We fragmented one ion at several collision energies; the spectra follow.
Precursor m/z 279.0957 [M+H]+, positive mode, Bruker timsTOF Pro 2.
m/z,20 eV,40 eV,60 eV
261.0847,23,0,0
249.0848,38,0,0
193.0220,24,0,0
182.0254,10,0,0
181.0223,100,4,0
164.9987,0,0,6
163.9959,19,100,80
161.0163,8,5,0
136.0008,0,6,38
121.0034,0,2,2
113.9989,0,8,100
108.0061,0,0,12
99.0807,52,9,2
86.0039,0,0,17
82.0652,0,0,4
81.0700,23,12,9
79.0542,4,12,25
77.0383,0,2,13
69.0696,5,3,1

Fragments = 261.0847 C11H12F3N2O2+, 249.0848 C10H12F3N2O2+, 193.0220 C6H4F3N2O2+, 181.0223 C5H4F3N2O2+, 163.9959 C5HF3NO2+, 136.0008 C4HF3NO+, 108.0061 C3HF3N+, 99.0807 C6H11O+
Formula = C11H13F3N2O3
Name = N-{[1-(2-hydroxyethyl)cyclopropyl]methyl}-5-(trifluoromethyl)-1,3-oxazole-4-carboxamide
Smiles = O=C(NCC1(CCO)CC1)c1ncoc1C(F)(F)F
